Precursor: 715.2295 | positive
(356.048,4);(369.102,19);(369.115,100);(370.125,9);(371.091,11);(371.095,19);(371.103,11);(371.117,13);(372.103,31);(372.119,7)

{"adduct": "[2M+Na]+", "formula": "C17H19ClN4O2", "precursor_ion": "C34H38Cl2N8NaO4+", "instrument": "Bruker timsTOF Pro 2", "collision_energy": "20 eV", "ccs": "261.7"}
